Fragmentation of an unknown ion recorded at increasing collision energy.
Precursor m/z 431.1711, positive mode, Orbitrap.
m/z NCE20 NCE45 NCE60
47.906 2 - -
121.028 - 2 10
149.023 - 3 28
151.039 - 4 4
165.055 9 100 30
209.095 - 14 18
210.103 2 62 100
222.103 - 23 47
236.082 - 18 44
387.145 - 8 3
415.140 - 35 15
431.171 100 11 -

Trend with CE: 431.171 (C24H23N4O4+) dominant early, 210.103 (C13H12N3+) dominant late.
{"adduct": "[M+H]+", "fragments": "415.140 C23H19N4O4+, 236.082 C14H10N3O+, 222.103 C14H12N3+, 210.103 C13H12N3+, 165.055 C9H9O3+, 149.023 C8H5O3+, 121.028 C7H5O2+", "formula": "C24H22N4O4", "smiles": "COc1ccc(C(=O)NCC(=O)Nc2ccc(-n3cnc4ccccc43)cc2)cc1OC"}
